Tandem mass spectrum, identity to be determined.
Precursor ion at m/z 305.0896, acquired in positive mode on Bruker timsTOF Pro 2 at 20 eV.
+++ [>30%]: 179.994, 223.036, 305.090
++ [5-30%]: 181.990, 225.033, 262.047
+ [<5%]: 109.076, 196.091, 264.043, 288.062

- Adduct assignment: [M+H]+
- Precursor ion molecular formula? C14H17N4S2+
- Composition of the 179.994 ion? C8H6NS2+
- What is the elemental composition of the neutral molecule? C14H16N4S2
- Compute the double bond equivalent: 9
- Canonical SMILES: Cc1cnn(CCNCc2csc(-c3cccs3)n2)c1
- Identify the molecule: [2-(4-methyl-1H-pyrazol-1-yl)ethyl]({[2-(thiophen-2-yl)-1,3-thiazol-4-yl]methyl})amine
